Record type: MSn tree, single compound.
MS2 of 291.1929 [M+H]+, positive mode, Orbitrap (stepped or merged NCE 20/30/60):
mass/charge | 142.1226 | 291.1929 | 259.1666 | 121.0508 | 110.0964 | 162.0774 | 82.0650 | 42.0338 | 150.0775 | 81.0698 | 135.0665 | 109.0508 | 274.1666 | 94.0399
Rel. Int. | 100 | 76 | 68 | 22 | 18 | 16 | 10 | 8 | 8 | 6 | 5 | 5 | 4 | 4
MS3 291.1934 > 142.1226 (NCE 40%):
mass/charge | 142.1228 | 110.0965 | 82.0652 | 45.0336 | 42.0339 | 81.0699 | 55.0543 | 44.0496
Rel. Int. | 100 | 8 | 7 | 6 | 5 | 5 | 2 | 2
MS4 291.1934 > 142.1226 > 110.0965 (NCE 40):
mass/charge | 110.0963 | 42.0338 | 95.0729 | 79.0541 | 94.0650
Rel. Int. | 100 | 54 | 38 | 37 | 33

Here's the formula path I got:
C14H23N6O+ -(C6H7N5)-> C8H16NO+ -(CH4O)-> C7H12N+
Molecular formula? C14H22N6O
Structure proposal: COCC1(CNc2nccn3c(C)nnc23)CCNCC1
